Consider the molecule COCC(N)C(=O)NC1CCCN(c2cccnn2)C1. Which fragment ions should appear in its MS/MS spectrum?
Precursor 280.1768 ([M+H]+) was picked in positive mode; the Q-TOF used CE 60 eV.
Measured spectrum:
peak_mz;int;annotation
74.061;5;C3H8NO+
77.038;4;
79.030;5;C4H3N2+
80.050;19;C5H6N+
81.045;29;C4H5N2+
82.066;8;C5H8N+
84.082;7;C5H10N+
93.045;5;C5H5N2+
94.053;9;C5H6N2+
96.056;15;C4H6N3+
106.053;4;C6H6N2+
107.061;23;C6H7N2+
108.056;78;C5H6N3+
117.045;11;C7H5N2+
120.056;75;C6H6N3+
132.056;5;C7H6N3+
133.064;12;
134.072;100;C7H8N3+
145.076;5;C9H9N2+
162.103;72;C9H12N3+
